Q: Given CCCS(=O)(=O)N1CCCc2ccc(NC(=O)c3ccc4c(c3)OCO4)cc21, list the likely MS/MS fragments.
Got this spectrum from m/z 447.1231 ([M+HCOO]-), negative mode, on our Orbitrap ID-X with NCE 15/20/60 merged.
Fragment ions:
#mass/charge	norm. int.
401.117	0.91
294.101	0.29
293.093	1.00
279.077	0.04
266.082	0.03
44.998	0.03
